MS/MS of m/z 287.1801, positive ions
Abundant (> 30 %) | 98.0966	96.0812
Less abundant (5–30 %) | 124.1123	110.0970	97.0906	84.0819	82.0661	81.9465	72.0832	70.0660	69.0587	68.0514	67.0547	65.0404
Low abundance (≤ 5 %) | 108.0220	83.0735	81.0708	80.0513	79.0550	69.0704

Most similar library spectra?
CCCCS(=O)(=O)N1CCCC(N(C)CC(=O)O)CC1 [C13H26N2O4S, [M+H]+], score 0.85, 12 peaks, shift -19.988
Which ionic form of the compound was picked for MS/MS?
[M+H]+
Composition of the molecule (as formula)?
C14H26N2O2S
Fragment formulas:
98.0966 C6H12N+; 96.0812 C6H10N+; 84.0819 C5H10N+; 82.0661 C5H8N+; 68.0514 C4H6N+
What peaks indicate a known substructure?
70.0660 = pyrrolinium (proline/pyrrolidine immonium)
What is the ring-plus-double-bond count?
3
Canonical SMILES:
O=S(=O)(CC1CC1)N1CCCC(N2CCCC2)CC1
Give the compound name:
1-cyclopropylmethanesulfonyl-4-(pyrrolidin-1-yl)azepane
MS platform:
Bruker timsTOF Pro 2
CE:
60 eV
Collision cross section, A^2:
161.0
